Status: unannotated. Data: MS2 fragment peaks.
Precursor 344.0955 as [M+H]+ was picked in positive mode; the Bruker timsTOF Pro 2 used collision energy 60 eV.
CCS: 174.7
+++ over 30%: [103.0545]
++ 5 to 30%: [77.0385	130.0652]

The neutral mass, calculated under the [M+H]+ assumption, is 344.0955 - 1.0073 = 343.0882 Da.
Candidates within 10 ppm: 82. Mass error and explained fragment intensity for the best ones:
C18H17NO4S +1.1 ppm, 100%
C10H13N7O7 +1.7 ppm, 100%
C21H14ClN3 +1.7 ppm, 100%
C19H13N5S -2.7 ppm, 100%
On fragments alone C18H17NO4S and C10H13N7O7 are a draw. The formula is C18H17NO4S (+1.1 ppm, RDBE 11).
Subformula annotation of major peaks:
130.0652 C9H8N+, loss of C9H10O4S
103.0545 C8H7+, loss of C10H11NO4S
77.0385 C6H5+, loss of C12H13NO4S; phenyl
Match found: C18H17NO4S / O=S(=O)(CCOc1ccccc1)Cc1coc(-c2ccccc2)n1
